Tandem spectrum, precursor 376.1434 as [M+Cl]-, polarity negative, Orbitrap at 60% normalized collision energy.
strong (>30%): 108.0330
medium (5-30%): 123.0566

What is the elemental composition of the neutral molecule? C19H23N3O3. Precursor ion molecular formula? C19H23ClN3O3-. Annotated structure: COc1ccc(NC(=O)NC(CC2CCOC2)c2ccccc2)cn1.
